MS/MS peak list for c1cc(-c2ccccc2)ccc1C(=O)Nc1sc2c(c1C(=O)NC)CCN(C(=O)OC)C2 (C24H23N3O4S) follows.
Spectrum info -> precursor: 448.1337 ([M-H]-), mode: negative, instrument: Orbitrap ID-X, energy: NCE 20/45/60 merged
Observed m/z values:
Peak|M/Z|INTENSITY|assignment
1|90.0343|5|C6H4N-
2|150.0011|100|C7H4NOS-
3|210.0914|67|
4|304.0791|15|C19H14NOS-
5|327.1130|18|
6|330.0587|11|C20H12NO2S-
7|361.1007|22|C21H17N2O2S-
8|448.1340|75|C24H22N3O4S-
